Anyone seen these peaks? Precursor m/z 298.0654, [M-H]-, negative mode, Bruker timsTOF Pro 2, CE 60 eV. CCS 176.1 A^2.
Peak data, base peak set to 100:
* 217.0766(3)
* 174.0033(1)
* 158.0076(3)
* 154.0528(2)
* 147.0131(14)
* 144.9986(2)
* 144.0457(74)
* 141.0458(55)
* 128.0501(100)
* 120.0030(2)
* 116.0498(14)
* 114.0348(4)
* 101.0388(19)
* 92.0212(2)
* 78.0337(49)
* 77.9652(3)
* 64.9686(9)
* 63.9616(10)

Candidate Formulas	C15H13N3O2S (-0.6 ppm), C14H18ClNO2S (-6.7 ppm), C12H12ClF2N5 (-7.5 ppm), C11H13N3O7 (-8.9 ppm); 48 CHNOPSFCl formulas within 10 ppm
Formula	C15H13N3O2S
Smiles	O=S(=O)(NCc1cccnc1)c1cccc2cnccc12
Name	N-[(pyridin-3-yl)methyl]isoquinoline-5-sulfonamide
